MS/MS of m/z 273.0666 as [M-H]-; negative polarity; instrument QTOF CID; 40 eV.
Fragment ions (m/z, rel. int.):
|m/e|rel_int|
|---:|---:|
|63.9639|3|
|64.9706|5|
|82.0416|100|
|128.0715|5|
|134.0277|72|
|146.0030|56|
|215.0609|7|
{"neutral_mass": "274.0736", "precursor_ion": "C9H13N4O4S-", "fragments": "215.0609 C7H11N4O2S-; 146.0030 C3H4N3O2S-; 134.0277 C4H8NO2S-; 128.0715 C6H10NO2-; 82.0416 C3H4N3-; 64.9706 HO2S-", "formula": "C9H14N4O4S", "rdbe": "5", "groups": "carboxylic acid, sulfonamide", "name": "2-[N-(cyclopropylmethyl)-2-methyl-2H-1,2,3-triazole-4-sulfonamido]acetic acid", "smiles": "Cn1ncc(S(=O)(=O)N(CC(=O)O)CC2CC2)n1"}
